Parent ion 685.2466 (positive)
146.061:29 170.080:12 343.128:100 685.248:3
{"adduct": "[2M+H]+", "formula": "C16H17F3N2O3", "fragments": "170.080 C6H11F3NO+", "rdbe": "8", "name": "4-[4-hydroxy-4-(trifluoromethyl)piperidine-1-carbonyl]-1,2,3,4-tetrahydroquinolin-2-one", "smiles": "O=C1CC(C(=O)N2CCC(O)(C(F)(F)F)CC2)c2ccccc2N1", "instrument": "Bruker timsTOF Pro 2", "collision_energy": "stepped 20/40/60 eV", "ccs": "239.3"}
